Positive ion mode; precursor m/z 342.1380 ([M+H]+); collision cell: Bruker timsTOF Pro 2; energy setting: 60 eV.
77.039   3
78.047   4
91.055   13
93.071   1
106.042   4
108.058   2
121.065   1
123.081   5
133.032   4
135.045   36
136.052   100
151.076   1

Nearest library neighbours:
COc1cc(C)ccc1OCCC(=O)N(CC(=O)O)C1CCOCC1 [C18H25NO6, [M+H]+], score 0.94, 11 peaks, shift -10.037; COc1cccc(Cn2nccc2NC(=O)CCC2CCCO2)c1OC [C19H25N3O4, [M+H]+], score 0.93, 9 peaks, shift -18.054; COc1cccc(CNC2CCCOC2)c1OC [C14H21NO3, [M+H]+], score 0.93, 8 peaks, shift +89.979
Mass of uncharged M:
341.1297
Formulas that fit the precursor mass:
C16H23NO5S (+3.0 ppm), C8H19F4N5O5 (-4.4 ppm), C9H18ClF2N9O (+4.8 ppm); 51 CHNOPSFCl formulas within 10 ppm
Based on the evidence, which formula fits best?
C16H23NO5S
Which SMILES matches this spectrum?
COc1cc(C)ccc1OCCC(=O)NC1(C)CCS(=O)(=O)C1
